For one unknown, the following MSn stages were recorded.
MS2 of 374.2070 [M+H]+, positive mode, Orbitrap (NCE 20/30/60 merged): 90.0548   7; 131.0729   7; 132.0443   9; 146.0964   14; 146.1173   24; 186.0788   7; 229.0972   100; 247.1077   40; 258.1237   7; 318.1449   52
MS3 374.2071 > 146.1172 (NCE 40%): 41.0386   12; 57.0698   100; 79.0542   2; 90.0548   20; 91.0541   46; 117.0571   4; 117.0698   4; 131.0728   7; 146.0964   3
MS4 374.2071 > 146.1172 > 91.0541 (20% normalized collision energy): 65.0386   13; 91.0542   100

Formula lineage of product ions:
C20H28N3O4+ -(C13H12N2O2)-> C7H16NO2+ -(H9NO2)-> C7H7+
Formula	C20H27N3O4
Smiles	CCC(C)N(CC(=O)OC)C(=O)c1nn(-c2ccc(C(C)C)cc2)cc1O
